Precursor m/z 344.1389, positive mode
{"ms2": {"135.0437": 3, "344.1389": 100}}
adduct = [M+H]+
formula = C21H17N3O2
rdbe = 15
smiles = c1cc(CNc2cccc(-c3nc4ccccc4[nH]3)c2)cc2c1OCO2
instrument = Orbitrap ID-X
collision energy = NCE 20
